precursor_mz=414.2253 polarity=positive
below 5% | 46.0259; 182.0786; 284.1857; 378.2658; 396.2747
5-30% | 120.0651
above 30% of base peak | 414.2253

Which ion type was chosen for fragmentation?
[M+Na]+
Best-fit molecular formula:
C22H33NO5
Looking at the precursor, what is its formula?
C22H33NNaO5+
Assign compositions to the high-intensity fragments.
182.0786 C7H13NNaO3+
Please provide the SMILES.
CC(=O)NC(C(=O)OC1CCC(C)(C)C2CCC3=C(COC3=O)C12C)C(C)C
Common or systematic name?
Purpuride
Which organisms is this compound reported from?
Penicillium purpurogenum
Instrument:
Orbitrap ID-X
Which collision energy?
20% (normalized)
